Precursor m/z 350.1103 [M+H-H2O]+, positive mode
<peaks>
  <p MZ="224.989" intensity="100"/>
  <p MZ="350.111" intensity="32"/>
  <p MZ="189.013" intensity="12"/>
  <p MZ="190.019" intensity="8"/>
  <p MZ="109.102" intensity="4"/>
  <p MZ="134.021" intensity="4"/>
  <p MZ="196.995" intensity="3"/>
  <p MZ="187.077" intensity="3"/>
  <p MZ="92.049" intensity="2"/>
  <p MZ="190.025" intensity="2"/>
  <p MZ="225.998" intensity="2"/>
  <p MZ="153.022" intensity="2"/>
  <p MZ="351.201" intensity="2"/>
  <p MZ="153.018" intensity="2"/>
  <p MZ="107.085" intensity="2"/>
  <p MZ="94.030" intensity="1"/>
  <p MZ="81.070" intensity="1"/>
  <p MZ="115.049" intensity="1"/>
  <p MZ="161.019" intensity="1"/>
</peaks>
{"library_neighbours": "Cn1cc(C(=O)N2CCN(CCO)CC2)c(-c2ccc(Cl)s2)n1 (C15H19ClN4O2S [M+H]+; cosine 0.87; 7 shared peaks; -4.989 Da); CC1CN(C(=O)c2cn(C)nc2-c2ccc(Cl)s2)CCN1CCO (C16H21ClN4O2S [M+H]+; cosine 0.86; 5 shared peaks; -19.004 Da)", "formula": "C17H22ClN3O2S", "fragments": "224.989 C9H6ClN2OS+; 196.995 C8H6ClN2S+; 109.102 C8H13+", "smiles": "Cn1cc(C(=O)NCC2(O)CCCCCC2)c(-c2ccc(Cl)s2)n1", "instrument": "Bruker timsTOF Pro 2", "collision_energy": "20/40/60 eV combined", "ccs": "186.3"}
